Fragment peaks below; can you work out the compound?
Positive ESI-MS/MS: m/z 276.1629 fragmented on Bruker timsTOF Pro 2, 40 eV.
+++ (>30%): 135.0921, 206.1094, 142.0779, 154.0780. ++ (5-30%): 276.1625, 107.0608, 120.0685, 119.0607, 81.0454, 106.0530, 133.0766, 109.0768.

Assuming [M+H]+, subtracting the adduct gives 276.1629 - 1.0073 = 275.1556 Da for the neutral.
Even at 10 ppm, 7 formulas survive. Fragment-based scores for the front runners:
C11H19F2N5O -0.5 ppm, 80%
C14H18FN5 +3.6 ppm, 100%
C11H22FN5S -8.6 ppm, 80%
C14H18FN5 is favoured by the fragmentation data (+3.6 ppm; RDBE 8).
Fragment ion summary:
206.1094 C11H13FN3+, loss of C3H6N2
154.0780 C7H9FN3+, loss of C7H10N2
142.0779 C6H9FN3+, loss of C8H10N2
135.0921 C8H11N2+, loss of C6H8FN3
133.0766 C8H9N2+, loss of C6H10FN3
119.0607 C7H7N2+, loss of C7H12FN3
109.0768 C6H9N2+, loss of C8H10FN3
107.0608 C6H7N2+, loss of C8H12FN3
81.0454 C4H5N2+, loss of C10H14FN3
Substructure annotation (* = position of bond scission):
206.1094 *C1CCN(c2ncnc(CC)c2F)CC1
142.0779 *N(*)c1ncnc(CC)c1F
135.0921 *CCC(CC*)c1ncc[nH]1
133.0766 *CCC(CC*)c1ncc[nH]1
Pretty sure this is C1CN(c2ncnc(CC)c2F)CCC1c1ncc[nH]1 - formula checks out as C14H18FN5.
